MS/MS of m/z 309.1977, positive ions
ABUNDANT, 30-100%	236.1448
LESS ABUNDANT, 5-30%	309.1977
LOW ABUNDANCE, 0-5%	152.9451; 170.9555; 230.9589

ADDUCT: [M+H]+
NEUTRAL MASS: 308.1900
CANDIDATE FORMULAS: C19H29ClO (-0.9 ppm), C17H25FN2O2 (+1.4 ppm), C15H30FO3P (-4.0 ppm), C12H26ClFN6 (+4.1 ppm), C16H30ClFO2 (-4.6 ppm); 8 CHNOPSFCl formulas within 5 ppm
FORMULA: C17H25FN2O2
CLASS: Benzenoids > Benzene and substituted derivatives > Toluenes
NAME: CCR2 antagonist 3
SMILES: Cc1cc(C(=O)N(C)C(CN2CC(O)C2)C(C)C)ccc1F
INSTRUMENT: Orbitrap ID-X
COLLISION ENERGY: NCE 20%
